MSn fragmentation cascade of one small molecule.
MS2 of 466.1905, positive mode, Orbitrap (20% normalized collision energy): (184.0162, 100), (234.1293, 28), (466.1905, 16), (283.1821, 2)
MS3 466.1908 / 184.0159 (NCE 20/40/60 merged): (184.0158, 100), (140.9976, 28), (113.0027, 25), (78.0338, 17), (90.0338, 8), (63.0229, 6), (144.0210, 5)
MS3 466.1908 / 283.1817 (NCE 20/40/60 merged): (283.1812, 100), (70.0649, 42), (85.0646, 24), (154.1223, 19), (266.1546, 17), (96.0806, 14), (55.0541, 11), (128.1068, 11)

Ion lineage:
C23H30ClFN3O4+, minus C15H23FN2O2 gives C8H7ClNO2+
C23H30ClFN3O4+, minus C8H6ClNO2 gives C15H24FN2O2+
1. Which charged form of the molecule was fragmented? [M+H]+
2. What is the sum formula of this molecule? C23H29ClFN3O4
3. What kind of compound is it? Benzoic acids and derivatives
4. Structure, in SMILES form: COc1cc(N)c(Cl)cc1C(=O)NC1CCN(CCCOc2ccc(F)cc2)CC1OC
5. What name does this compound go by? cisapride
